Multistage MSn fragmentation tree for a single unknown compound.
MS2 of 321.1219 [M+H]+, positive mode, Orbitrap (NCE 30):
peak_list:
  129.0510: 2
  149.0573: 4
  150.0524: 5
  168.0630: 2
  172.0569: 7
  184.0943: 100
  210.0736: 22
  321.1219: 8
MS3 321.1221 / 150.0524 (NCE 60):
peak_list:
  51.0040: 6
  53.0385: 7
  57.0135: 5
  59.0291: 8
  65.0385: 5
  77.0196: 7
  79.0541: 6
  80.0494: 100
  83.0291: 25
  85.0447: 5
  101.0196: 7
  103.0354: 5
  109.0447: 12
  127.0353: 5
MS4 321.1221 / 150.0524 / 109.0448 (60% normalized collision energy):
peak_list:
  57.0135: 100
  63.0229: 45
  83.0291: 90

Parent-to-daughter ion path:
C14H17F4N2O2+, minus C8H10FNO2 gives C6H7F3N+
{"formula": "C14H16F4N2O2", "smiles": "O=C(Nc1cccc(F)c1)N1CCC(C(O)C(F)(F)F)CC1"}
